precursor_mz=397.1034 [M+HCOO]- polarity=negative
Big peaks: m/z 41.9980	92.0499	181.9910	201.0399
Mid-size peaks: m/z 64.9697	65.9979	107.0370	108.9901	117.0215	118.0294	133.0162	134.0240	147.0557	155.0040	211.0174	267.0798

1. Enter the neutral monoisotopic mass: 352.1068
2. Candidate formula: C14H19F3N2O3S
3. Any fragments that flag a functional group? 41.9980 = cyanate
4. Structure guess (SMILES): CCCCN(C)S(=O)(=O)c1ccc(NC(=O)CC(F)(F)F)cc1
5. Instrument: Orbitrap ID-X
6. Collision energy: NCE 60%
